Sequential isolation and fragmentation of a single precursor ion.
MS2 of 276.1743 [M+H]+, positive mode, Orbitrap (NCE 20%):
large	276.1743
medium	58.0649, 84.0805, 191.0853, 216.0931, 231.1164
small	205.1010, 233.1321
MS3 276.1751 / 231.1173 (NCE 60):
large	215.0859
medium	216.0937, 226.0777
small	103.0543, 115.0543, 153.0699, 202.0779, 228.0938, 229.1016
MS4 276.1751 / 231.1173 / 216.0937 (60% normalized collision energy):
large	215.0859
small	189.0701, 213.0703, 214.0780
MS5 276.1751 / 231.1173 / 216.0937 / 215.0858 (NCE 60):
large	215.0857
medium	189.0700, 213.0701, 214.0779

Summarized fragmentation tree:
C20H22N+, minus C2H7N gives C18H15+, minus CH3 gives C17H12+, minus H gives C17H11+
Identify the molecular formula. C20H21N
What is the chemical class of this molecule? Benzenoids / Dibenzocycloheptenes
Library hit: cyclobenzaprine
Deduced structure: CN(C)CCC=C1c2ccccc2C=Cc2ccccc21
